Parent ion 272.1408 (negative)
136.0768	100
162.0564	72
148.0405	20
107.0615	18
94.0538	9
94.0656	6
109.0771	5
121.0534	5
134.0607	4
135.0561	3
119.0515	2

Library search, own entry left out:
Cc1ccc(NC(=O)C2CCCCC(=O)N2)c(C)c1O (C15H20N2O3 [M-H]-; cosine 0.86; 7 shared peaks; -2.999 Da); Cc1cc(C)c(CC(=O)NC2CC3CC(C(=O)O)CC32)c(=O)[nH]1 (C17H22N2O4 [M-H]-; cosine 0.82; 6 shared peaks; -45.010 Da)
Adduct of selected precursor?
[M-H]-
Neutral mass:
273.1477
What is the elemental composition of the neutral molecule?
C15H19N3O2
Which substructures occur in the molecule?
amide, phenol, benzene ring, pyrazole
SMILES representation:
Cc1cc(C)c(NC(=O)Cc2c(C)n[nH]c2C)cc1O
MS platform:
Bruker timsTOF Pro 2
CE:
40 eV
Collision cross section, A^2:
164.3
